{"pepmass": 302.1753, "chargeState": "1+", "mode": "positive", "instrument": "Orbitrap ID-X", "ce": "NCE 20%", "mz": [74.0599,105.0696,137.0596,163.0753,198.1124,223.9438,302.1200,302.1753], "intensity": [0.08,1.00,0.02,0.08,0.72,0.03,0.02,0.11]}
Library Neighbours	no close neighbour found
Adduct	[M+H]+
Neutral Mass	301.1678
Candidate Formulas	C10H25ClFN5O2 (-0.2 ppm), C18H23NO3 (+0.8 ppm), C16H25F2NS (+1.5 ppm), C11H23N7OS (-1.5 ppm), C13H26F3NOS (-2.3 ppm); 10 CHNOPSFCl formulas within 5 ppm
Formula	C18H23NO3
Fragments	198.1124 C10H16NO3+; 105.0696 C8H9+; 74.0599 C3H8NO+
Smiles	c1cccc(C(C)NCC(O)COc2cccc(OC)c2)c1
